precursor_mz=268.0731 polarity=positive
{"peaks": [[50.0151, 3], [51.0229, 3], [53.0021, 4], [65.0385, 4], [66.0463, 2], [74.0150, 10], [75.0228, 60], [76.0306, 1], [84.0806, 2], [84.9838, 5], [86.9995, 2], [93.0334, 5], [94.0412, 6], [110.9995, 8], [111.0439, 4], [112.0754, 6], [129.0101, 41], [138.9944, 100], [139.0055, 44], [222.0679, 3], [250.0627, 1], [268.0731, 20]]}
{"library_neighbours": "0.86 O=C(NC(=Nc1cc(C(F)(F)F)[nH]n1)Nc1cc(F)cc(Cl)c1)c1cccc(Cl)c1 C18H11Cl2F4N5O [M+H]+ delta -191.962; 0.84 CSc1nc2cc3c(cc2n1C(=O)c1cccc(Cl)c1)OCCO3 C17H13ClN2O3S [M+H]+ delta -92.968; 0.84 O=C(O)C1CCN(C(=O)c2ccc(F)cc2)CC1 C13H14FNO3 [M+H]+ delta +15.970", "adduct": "[M+H]+", "neutral_mass": "267.0662", "formula": "C13H14ClNO3", "fragments": "138.9944 C7H4ClO+; 112.0754 C6H10NO+; 110.9995 C6H4Cl+; 93.0334 C6H5O+; 75.0228 C6H3+; 74.0150 C6H2+; 65.0385 C5H5+; 53.0021 C3HO+", "rdbe": "7", "smiles": "O=C(O)C1CCN(C(=O)c2ccc(Cl)cc2)CC1", "instrument": "Orbitrap ID-X, MSn scans merged into one pseudo-MS2", "collision_energy": "NCE 20/30/40/60 merged"}
